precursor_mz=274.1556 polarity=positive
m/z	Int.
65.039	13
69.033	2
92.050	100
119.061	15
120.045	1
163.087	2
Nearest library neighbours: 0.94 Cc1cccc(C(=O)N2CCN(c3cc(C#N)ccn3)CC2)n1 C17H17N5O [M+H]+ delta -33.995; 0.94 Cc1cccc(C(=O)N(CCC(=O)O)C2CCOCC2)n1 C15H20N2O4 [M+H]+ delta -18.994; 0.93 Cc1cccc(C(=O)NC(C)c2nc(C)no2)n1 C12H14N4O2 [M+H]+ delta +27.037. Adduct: [M+H]+. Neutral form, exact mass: 273.1477. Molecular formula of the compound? C15H19N3O2. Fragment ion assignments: 119.061 C7H7N2+; 92.050 C6H6N+. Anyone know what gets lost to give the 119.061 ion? C8H13NO2. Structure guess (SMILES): Cc1cccc(C(=O)N2CCN(C(=O)C3CC3)CC2)n1. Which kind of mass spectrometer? Bruker timsTOF Pro 2. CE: 60 eV. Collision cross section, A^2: 156.2.
